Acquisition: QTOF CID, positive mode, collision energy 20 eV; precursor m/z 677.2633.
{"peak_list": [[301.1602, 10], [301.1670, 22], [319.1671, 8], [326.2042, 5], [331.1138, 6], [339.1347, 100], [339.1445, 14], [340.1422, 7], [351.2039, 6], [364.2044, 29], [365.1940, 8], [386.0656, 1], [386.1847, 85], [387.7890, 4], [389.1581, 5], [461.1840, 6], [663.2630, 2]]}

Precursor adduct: [2M+H]+. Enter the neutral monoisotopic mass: 338.1267. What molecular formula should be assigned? C19H18N2O4. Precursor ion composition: C38H37N4O8+.
